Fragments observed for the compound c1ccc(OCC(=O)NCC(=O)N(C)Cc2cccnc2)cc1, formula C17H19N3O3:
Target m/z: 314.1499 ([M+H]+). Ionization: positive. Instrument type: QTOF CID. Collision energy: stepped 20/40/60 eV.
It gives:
#mz,intensity
77.039,24
79.055,8
80.050,8
92.050,66
93.058,7
94.066,39
107.050,28
123.093,100
164.072,26
186.091,7
192.063,9
314.151,67
CCS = 163.3
